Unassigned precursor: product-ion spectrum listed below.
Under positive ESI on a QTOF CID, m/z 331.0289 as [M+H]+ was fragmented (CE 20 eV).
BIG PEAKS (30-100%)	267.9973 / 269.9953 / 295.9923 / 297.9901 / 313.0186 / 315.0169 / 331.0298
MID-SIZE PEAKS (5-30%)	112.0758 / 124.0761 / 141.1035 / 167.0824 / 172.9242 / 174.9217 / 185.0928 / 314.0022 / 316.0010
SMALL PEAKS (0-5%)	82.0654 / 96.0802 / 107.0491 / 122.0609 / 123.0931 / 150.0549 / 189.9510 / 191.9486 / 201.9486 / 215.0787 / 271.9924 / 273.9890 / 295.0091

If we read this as [M+H]+, the neutral should be 331.0289 - 1.0073 = 330.0216 Da.
Allowing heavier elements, C12H15BrN2O4 fits at +0.3 ppm (RDBE 6).
Diagnostic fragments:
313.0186 C12H14BrN2O3+, loss of water (H2O)
295.9923 C12H11BrNO3+, loss of H5NO
267.9973 C11H11BrNO2+, loss of CH5NO2
167.0824 C8H11N2O2+, loss of C4H5BrO2
124.0761 C7H10NO+, loss of C5H6BrNO3
Rough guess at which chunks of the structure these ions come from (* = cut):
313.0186 *C1(CC(N)=O)CCCN(C(=O)c2occc2Br)C1
295.9923 *C(=O)CC1(*)CCCN(C(=O)c2occc2Br)C1
267.9973 *CC1(*)CCCN(C(=O)c2occc2Br)C1
167.0824 *C(=O)N1CCCC(*)(CC(N)=O)C1
What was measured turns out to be NC(=O)CC1(O)CCCN(C(=O)c2occc2Br)C1, i.e. C12H15BrN2O4.
